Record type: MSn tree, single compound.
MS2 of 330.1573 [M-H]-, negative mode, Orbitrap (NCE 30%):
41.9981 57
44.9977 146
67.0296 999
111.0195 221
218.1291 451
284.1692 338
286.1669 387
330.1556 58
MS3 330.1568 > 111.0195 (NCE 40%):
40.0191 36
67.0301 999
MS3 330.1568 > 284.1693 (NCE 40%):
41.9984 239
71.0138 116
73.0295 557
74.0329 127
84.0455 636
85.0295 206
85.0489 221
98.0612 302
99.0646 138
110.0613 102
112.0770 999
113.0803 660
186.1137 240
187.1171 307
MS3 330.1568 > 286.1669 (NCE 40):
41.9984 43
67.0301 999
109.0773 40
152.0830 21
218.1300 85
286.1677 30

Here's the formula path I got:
C16H20N5O3- -(C12H17N3O)-> C4H3N2O2-
C16H20N5O3- -(CO2)-> C15H20N5O-
{"formula": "C16H21N5O3", "smiles": "CCCc1cc(C(=O)N2CCC(n3cc(C(=O)O)cn3)CC2)n[nH]1"}
